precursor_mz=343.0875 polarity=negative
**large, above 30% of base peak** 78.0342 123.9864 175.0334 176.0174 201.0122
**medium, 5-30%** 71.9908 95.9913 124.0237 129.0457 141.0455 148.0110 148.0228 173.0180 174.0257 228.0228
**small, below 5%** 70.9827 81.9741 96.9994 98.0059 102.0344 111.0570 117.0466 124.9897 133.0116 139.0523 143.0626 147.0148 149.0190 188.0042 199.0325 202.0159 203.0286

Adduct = [M-H]-
Neutral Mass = 344.0943
Formula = C16H16N4O3S
Fragments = 175.0334 C9H7N2S-; 174.0257 C9H6N2S-; 173.0180 C9H5N2S-; 148.0110 C7H4N2S-; 124.0237 C6H6NS-; 123.9864 C5H2NOS-; 95.9913 C4H2NS-; 78.0342 C5H4N-
Smiles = O=C(CNC(=O)c1sccc1NC(=O)c1ccncc1)NC1CC1
Name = N-(2-{[(cyclopropylcarbamoyl)methyl]carbamoyl}thiophen-3-yl)pyridine-4-carboxamide
Instrument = Bruker timsTOF Pro 2
Collision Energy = 60 eV
Ccs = 177.9
